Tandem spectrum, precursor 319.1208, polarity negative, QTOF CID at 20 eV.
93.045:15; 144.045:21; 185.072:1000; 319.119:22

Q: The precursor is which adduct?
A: [M-H]-
Q: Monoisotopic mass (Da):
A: 320.1273
Q: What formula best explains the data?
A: C18H16N4O2
Q: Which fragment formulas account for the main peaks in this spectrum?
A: 185.072 C11H9N2O-
Q: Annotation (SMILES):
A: c1ccccc1Oc1cc(NC(=O)NCc2ccncc2)ccn1
